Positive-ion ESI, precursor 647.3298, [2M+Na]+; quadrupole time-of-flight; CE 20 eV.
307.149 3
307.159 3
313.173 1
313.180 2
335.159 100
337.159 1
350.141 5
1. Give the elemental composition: C16H20N6O
2. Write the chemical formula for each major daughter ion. 335.159 C16H20N6NaO+
